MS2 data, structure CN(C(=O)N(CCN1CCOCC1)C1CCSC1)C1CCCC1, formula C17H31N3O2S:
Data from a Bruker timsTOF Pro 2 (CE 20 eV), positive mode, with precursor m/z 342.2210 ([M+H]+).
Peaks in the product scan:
low, below 5%: m/z 114.0917 [C6H12NO+] 187.0902 [C8H15N2OS+]
mid, 5-30%: m/z 126.0917 [C7H12NO+]
high, above 30% of base peak: m/z 243.1164 [C11H19N2O2S+] 255.1530 [C13H23N2OS+] 342.2214 [C17H32N3O2S+]
